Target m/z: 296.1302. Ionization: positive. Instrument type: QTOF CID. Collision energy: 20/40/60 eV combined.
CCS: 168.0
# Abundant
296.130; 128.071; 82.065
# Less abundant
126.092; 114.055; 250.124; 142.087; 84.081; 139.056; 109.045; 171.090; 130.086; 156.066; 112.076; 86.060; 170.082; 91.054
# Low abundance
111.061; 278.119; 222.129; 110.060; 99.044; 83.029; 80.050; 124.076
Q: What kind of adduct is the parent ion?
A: [M+H]+
Q: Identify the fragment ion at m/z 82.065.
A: C5H8N+
Q: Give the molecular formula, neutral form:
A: C15H18FNO4
Q: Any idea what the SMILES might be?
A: Cc1ccc(F)c(OCC(=O)N2CCC(C(=O)O)CC2)c1
Q: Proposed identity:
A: 1-[2-(2-fluoro-5-methylphenoxy)acetyl]piperidine-4-carboxylic acid
